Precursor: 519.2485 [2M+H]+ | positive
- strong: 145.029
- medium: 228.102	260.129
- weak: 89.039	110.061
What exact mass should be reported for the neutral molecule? 259.1208
Predicted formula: C15H17NO3
Give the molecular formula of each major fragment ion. 260.129 C15H18NO3+; 228.102 C14H14NO2+; 145.029 C9H5O2+
Q: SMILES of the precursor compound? COC1CCCN(C(=O)c2cc3ccccc3o2)C1
Chemical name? 1-(1-benzofuran-2-carbonyl)-3-methoxypiperidine
Instrument: Bruker timsTOF Pro 2
CE: 60 eV
CCS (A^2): 218.6
